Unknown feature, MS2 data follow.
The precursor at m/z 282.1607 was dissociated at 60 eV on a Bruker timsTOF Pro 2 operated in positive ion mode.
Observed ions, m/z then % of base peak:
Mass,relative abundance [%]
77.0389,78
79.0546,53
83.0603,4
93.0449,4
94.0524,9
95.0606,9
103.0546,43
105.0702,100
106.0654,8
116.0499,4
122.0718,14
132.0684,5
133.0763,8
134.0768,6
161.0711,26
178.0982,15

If [M+H]+ is correct, the neutral compound is 282.1607 - 1.0073 = 281.1534 Da.
15 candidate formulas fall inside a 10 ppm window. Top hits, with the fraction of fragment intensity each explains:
C14H20FN3O2 -1.9 ppm, 98%
C17H19N3O +2.2 ppm, 98%
C15H24NO2P -3.7 ppm, 78%
C10H16FN9 +7.7 ppm, 94%
C14H23N3OS -9.8 ppm, 100%
Rather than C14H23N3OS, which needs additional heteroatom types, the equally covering C17H19N3O is selected (+2.2 ppm, RDBE 10).
Key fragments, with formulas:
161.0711 C9H9N2O+, loss of C8H11N
105.0702 C8H9+, loss of C9H11N3O
103.0546 C8H7+, loss of C9H13N3O
79.0546 C6H7+, loss of C11H13N3O
77.0389 C6H5+, loss of C11H15N3O; phenyl
Annotation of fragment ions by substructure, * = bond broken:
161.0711 *c1ccc(N2CCCC2=O)cn1
105.0702 *C(C)c1ccccc1
103.0546 *C(C)c1ccccc1
79.0546 *c1ccccc1
So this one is 1-{6-[(1-phenylethyl)amino]pyridin-3-yl}pyrrolidin-2-one, C17H19N3O, with SMILES CC(Nc1ccc(N2CCCC2=O)cn1)c1ccccc1.
